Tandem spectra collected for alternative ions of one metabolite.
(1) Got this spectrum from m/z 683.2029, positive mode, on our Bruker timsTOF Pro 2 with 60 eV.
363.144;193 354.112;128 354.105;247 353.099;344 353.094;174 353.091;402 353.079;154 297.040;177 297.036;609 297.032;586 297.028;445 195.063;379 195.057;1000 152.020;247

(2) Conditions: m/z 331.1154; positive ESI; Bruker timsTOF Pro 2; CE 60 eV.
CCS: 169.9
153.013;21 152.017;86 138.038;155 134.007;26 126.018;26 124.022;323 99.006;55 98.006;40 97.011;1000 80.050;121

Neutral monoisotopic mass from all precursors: 330.1068 from 683.2029 as [2M+Na]+; 330.1081 from 331.1154 as [M+H]+.
Molecular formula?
C14H22N2O3S2
What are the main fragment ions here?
from the [2M+Na]+ precursor, 297.036 C12H13N2O3S2+, 195.057 C9H11N2OS+
SMILES:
CC(C)(C)N(CCS(C)(=O)=O)C(=O)c1scnc1C1CC1
